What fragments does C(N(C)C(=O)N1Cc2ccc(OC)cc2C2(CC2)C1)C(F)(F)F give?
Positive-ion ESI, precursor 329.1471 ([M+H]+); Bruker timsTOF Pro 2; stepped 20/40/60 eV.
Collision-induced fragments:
pk 90.036 68
pk 115.055 5
pk 128.063 3
pk 129.071 3
pk 130.075 3
pk 140.033 100
pk 141.071 3
pk 158.073 22
pk 173.096 28
pk 188.108 12
pk 216.103 72
pk 329.147 23
